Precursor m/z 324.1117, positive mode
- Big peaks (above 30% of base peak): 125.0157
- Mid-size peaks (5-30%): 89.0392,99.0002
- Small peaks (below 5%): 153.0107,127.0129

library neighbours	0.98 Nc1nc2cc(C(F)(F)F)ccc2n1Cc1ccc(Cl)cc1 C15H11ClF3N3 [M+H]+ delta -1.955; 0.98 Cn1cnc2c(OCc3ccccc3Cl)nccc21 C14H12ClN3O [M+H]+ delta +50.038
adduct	[M+H]+
formula	C15H18ClN3O3
diagnostic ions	125.0157 = chlorobenzyl
smiles	NC1CC(CNC(=O)C(=O)NC2COc3ccc(Cl)cc32)C1
instrument	Bruker timsTOF Pro 2
collision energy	60 eV
ccs	177.0
